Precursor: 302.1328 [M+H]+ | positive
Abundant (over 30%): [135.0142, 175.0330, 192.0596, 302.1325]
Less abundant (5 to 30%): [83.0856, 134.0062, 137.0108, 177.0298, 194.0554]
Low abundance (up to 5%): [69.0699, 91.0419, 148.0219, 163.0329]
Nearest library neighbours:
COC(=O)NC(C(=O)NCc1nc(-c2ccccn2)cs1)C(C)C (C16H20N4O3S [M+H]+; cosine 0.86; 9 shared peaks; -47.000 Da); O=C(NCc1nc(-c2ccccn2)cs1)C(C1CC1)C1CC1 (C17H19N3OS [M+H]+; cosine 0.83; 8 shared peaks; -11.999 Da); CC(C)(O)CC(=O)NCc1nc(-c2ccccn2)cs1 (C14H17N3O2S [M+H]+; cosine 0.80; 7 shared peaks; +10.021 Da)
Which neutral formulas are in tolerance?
C16H19N3OS (+2.1 ppm), C11H19F4N3S (+6.4 ppm), C12H25ClFNO2S (-7.7 ppm), C9H20FN3O7 (-10.0 ppm); 34 CHNOPSFCl formulas within 10 ppm
Neutral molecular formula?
C16H19N3OS
Fragment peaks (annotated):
192.0596 C9H10N3S+, 175.0330 C9H7N2S+, 163.0329 C8H7N2S+, 83.0856 C6H11+, 69.0699 C5H9+
Please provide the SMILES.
C=C(C)CC(C)C(=O)NCc1nc(-c2ccccn2)cs1
Instrument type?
Bruker timsTOF Pro 2
Energy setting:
stepped 20/40/60 eV
CCS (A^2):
172.3
